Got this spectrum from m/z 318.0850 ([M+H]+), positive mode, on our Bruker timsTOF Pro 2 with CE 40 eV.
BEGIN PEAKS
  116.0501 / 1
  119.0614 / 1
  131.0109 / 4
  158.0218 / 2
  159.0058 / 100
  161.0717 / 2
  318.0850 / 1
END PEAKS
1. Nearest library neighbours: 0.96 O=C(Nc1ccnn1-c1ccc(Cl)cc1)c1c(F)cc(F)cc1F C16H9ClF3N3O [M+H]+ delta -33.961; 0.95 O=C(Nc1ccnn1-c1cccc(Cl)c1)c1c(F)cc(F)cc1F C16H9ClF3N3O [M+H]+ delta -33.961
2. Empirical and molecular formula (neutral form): C16H10F3N3O
3. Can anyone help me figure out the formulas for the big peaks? 159.0058 C7H2F3O+, 131.0109 C6H2F3+
4. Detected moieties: amide; benzene ring; pyrazole; aryl fluoride
5. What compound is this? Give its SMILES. O=C(Nc1ccnn1-c1ccccc1)c1c(F)cc(F)cc1F
